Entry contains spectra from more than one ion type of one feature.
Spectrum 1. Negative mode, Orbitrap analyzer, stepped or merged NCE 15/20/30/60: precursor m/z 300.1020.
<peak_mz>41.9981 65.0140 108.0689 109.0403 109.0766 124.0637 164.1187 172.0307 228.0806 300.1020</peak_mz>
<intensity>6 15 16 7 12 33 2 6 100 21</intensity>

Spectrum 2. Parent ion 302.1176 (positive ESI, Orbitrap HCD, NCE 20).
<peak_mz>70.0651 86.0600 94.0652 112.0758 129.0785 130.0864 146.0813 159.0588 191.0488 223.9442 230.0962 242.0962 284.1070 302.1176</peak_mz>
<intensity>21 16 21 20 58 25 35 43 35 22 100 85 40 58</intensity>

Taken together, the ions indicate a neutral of 301.1093 from 300.1020 as [M-H]-, 301.1103 from 302.1176 as [M+H]+.
{"formula": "C12H19N3O4S", "fragments": "from the [M+H]+ precursor, 284.1070 C12H18N3O3S+; 242.0962 C10H16N3O2S+; 230.0962 C9H16N3O2S+; 130.0864 C6H12NO2+; 129.0785 C6H11NO2+", "name": "3-[N-cyclopropyl-2-(propan-2-yl)-1H-imidazole-4-sulfonamido]propanoic acid", "smiles": "CC(C)c1ncc(S(=O)(=O)N(CCC(=O)O)C2CC2)[nH]1"}
